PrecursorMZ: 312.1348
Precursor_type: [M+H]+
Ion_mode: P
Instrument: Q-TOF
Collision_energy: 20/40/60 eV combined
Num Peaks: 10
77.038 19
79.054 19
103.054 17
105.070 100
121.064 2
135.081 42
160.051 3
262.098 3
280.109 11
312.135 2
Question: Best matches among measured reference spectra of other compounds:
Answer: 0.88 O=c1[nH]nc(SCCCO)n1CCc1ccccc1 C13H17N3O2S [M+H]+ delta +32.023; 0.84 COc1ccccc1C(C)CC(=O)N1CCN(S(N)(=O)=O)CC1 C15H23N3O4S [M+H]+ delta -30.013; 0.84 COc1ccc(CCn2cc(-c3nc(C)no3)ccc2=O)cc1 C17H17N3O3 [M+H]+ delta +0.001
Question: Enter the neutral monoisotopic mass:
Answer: 311.1270
Question: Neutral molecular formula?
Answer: C17H17N3O3
Question: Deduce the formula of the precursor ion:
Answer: C17H18N3O3+
Question: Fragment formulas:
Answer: 135.081 C9H11O+, 105.070 C8H9+, 103.054 C8H7+, 79.054 C6H7+, 77.038 C6H5+
Question: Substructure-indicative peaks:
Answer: 77.038 = phenyl
Question: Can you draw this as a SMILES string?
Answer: COCc1cccc(CNc2ccc3[nH]nc(C(=O)O)c3c2)c1
